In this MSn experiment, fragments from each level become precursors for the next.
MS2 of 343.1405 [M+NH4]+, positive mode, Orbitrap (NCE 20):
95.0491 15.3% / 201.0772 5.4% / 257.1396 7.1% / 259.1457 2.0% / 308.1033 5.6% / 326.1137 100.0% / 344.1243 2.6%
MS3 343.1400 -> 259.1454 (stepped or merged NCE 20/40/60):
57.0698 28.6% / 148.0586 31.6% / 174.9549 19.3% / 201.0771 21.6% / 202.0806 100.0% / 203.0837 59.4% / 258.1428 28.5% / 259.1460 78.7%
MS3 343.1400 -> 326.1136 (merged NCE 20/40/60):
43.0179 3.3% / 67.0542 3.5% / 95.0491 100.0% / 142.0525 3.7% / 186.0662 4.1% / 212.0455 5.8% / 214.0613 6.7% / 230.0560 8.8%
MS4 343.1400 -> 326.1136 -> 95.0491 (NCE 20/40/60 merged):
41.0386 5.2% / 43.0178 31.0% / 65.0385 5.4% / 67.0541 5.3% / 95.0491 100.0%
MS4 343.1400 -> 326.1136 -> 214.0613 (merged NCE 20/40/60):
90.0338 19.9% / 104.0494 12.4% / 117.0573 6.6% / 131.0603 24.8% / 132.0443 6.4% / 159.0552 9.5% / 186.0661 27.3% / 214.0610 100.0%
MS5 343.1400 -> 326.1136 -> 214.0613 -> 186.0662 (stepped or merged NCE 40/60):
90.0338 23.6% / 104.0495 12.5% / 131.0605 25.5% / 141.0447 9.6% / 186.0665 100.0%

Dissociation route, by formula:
C17H19N4O4+ -(H3N)-> C17H16N3O4+ -(C11H9N3O3)-> C6H7O+
C17H19N4O4+ -(H3N)-> C17H16N3O4+ -(C6H8O2)-> C11H8N3O2+ -(CO)-> C10H8N3O+
- What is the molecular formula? C17H15N3O4
- Give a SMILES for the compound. Cc1ccc(CC(=O)Nc2cccc(-n3ccc(C(=O)O)n3)c2)o1
